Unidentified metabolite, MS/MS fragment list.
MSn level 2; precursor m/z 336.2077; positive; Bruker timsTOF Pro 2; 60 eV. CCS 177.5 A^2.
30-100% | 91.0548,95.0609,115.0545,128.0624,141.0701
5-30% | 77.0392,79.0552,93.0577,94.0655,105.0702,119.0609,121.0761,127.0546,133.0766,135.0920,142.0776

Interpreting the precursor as [M+H]+ gives M = 336.2077 - 1.0073, i.e. 335.2004 Da.
Accurate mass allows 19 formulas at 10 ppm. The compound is C21H25N3O (+2.0 ppm, 11 rings plus double bonds).
Product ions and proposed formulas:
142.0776 C11H10+, loss of C10H16N3O
141.0701 C11H9+, loss of C10H17N3O
128.0624 C10H8+, loss of C11H18N3O
115.0545 C9H7+, loss of C12H19N3O
95.0609 C5H7N2+, loss of C16H19NO
91.0548 C7H7+, loss of C14H19N3O
77.0392 C6H5+, loss of C15H21N3O; phenyl
Structure: Cn1cc(CC2CN(C(=O)C3C4CCC3(c3ccccc3)C4)C2)cn1 (C21H25N3O).
